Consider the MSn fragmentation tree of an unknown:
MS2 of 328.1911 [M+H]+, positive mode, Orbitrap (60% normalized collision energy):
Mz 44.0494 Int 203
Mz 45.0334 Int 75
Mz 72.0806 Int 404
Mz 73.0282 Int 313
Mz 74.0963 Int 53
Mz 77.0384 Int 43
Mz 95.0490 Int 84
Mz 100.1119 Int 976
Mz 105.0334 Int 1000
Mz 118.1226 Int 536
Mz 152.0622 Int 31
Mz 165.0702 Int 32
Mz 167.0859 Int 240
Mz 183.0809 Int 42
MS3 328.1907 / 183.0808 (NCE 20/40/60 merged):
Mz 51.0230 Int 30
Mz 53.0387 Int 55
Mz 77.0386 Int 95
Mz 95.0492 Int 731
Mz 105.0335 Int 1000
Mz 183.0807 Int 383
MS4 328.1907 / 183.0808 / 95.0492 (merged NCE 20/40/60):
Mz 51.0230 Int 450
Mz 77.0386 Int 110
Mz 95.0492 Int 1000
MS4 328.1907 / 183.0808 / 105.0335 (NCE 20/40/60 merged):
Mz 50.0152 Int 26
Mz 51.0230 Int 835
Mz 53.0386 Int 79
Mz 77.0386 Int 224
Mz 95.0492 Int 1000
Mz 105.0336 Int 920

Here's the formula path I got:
C20H26NO3+, minus C7H15NO2 gives C13H11O+, minus C6H6 gives C7H5O+
Q: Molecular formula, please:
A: C20H25NO3
Q: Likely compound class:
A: Diphenylmethanes
Q: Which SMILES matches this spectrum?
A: CCN(CC)CCOC(=O)C(O)(c1ccccc1)c1ccccc1
Q: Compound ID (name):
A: Benactyzine
